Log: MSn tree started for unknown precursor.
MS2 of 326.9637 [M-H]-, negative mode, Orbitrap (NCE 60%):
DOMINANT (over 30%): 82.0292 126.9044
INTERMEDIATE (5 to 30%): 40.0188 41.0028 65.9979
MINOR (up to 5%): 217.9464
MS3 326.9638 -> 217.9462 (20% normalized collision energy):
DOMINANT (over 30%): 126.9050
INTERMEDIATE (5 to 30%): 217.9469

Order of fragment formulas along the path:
C11H8IN2O2- -(C5H3NO2)-> C6H5IN-
Q: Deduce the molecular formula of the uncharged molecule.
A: C11H9IN2O2
Q: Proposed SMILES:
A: Cc1oncc1C(=O)Nc1ccc(I)cc1
